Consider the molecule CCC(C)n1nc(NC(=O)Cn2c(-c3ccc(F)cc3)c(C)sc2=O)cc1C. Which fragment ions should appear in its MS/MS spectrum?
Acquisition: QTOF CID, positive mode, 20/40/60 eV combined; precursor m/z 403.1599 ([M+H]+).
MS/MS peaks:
**INTENSE** 194.044 [C10H9FNS+] 222.039 [C11H9FNOS+] 403.160 [C20H24FN4O2S+]
**MODERATE** 250.034 [C12H9FNO2S+] 167.033 133.046 152.010 196.041 123.061 154.134 [C8H16N3+]
**FAINT** 134.053 166.025 162.072 98.072 [C4H8N3+] 224.036 165.018 147.027
